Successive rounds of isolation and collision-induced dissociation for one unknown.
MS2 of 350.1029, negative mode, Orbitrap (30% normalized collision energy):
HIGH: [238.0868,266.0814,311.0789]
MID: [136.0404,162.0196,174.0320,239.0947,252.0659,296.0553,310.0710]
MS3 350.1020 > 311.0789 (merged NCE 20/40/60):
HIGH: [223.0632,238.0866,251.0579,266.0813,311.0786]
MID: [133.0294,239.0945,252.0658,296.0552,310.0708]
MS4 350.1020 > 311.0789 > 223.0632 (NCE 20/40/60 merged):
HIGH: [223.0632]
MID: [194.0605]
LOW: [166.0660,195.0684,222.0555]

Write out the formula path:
C20H16NO5- -(C3H3)-> C17H13NO5-
Adduct: [M-H]-
Formula: C20H17NO5
Smiles: C#CCOc1ccc(C=CC(=O)Nc2ccccc2C(=O)O)cc1OC
